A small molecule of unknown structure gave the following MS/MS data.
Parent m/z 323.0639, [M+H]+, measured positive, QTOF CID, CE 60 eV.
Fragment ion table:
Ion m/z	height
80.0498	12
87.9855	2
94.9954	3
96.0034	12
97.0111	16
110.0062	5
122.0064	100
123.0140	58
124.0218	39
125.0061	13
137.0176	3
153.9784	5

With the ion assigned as [M+H]+, the free molecule has mass 323.0639 - 1.0073 = 322.0566.
Only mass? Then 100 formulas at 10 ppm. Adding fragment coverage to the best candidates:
C10H15FN4O3S2 -1.0 ppm, 99%
C8H9F3N8OS -1.8 ppm, 97%
C13H14N4O2S2 +2.5 ppm, 99%
C11H19N2O3PS2 -2.6 ppm, 99%
C12H19ClN2O2S2 -3.2 ppm, 99%
Rather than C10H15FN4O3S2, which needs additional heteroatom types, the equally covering C13H14N4O2S2 is selected (+2.5 ppm, RDBE 9).
How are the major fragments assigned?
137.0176 C6H5N2S+, loss of C7H10N2O2S
97.0111 C5H5S+, loss of C8H10N4O2S
96.0034 C5H4S+, loss of C8H11N4O2S
Answer: C13H14N4O2S2, c1(-c2sccc2C)nnc(SCc2noc(C(C)C)n2)o1
